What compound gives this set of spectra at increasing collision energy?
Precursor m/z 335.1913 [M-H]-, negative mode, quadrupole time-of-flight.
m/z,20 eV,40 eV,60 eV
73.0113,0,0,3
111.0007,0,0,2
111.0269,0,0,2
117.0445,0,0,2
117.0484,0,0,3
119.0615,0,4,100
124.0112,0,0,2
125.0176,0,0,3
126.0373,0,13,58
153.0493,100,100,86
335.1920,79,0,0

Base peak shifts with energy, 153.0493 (C7H9N2S-) first, then 119.0615 (C7H7N2-) at the top of the ramp.
Fragments	153.0493 C7H9N2S-; 126.0373 C6H8NS-; 119.0615 C7H7N2-
Formula	C17H28N4OS
Smiles	CCCCN1CCC(NC(=O)Nc2nc3c(s2)CCCC3)CC1
